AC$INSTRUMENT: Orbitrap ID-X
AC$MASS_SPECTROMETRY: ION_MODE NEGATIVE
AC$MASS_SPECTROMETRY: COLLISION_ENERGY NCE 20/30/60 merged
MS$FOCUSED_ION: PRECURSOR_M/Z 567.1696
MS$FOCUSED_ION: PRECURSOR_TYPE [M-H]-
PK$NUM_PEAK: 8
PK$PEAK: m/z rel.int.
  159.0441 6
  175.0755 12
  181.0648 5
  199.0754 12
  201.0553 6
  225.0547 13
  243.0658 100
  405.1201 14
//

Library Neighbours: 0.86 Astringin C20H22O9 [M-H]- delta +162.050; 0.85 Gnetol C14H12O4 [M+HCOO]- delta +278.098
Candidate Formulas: C22H33ClF3N6O2PS (+0.8 ppm), C17H29ClN10O10 (+2.1 ppm), C24H33F4N2O5PS (-2.7 ppm), C26H32O14 (-4.1 ppm), C33H29ClF4O2 (-4.1 ppm); 348 CHNOPSFCl formulas within 5 ppm
Formula: C26H32O14
Precursor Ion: C26H31O14-
Np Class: Shikimates and Phenylpropanoids > Stilbenoids
Groups: phenol, alcohol, glycoside, benzene ring
Smiles: OCC1OC(Oc2cc(O)cc(C=Cc3ccc(OC4OC(CO)C(O)C(O)C4O)cc3O)c2)C(O)C(O)C1O
Name: Mulberroside A
Main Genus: Morus
